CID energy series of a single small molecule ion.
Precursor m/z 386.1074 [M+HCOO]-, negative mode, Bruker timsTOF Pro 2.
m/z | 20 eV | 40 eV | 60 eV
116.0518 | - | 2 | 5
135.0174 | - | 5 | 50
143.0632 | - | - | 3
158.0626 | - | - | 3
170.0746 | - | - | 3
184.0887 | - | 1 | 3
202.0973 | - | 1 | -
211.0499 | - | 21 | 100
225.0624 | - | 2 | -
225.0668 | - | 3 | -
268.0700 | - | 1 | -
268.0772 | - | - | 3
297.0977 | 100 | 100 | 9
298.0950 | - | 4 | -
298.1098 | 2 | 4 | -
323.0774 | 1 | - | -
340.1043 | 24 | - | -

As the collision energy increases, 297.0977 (C13H12F3N4O-) gives way to 211.0499 (C10H6F3N2-) as the dominant ion.
Fragments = 340.1043 C14H13F3N5O2-, 297.0977 C13H12F3N4O-, 211.0499 C10H6F3N2-, 135.0174 C4H2F3N2-
Formula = C14H14F3N5O2
Smiles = c1cc(C(F)(F)F)nn1-c1ccc(CNC(=O)CNC(N)=O)cc1
